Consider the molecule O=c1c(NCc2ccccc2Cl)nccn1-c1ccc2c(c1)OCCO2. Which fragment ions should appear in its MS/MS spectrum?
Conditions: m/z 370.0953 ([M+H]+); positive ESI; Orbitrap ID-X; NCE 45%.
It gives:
mz[125.015]=100 [C7H6Cl+]
mz[217.085]=3 [C11H11N3O2+]
mz[245.079]=11 [C12H11N3O3+]
mz[258.087]=5 [C13H12N3O3+]
mz[370.095]=6 [C19H17ClN3O3+]
